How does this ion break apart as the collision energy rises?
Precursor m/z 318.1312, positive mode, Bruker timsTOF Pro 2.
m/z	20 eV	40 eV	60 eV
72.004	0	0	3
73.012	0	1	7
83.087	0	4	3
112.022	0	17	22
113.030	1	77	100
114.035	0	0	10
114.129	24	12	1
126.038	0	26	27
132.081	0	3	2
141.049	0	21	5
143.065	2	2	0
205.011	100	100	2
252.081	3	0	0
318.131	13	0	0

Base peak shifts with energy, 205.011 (C6H9N2O2S2+) first, then 113.030 (C5H7NS+) at the top of the ramp.
{"adduct": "[M+H]+", "fragments": "205.011 C6H9N2O2S2+; 141.049 C6H9N2S+; 126.038 C6H8NS+; 114.129 C7H16N+; 113.030 C5H7NS+; 112.022 C5H6NS+", "formula": "C13H23N3O2S2", "name": "[cyclohexyl(methyl)sulfamoyl][2-(4-methyl-1,3-thiazol-2-yl)ethyl]amine", "smiles": "N(CCc1nc(C)cs1)S(=O)(=O)N(C)C1CCCCC1"}
